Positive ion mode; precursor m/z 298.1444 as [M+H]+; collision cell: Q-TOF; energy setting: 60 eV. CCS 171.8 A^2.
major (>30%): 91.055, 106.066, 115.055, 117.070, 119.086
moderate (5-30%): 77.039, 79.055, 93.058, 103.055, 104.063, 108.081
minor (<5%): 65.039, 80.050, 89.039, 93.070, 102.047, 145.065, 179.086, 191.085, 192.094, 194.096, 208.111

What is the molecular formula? C18H19NO3. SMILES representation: Cc1ccc(C)c(CC(=O)Nc2cccc(CC(=O)O)c2)c1.
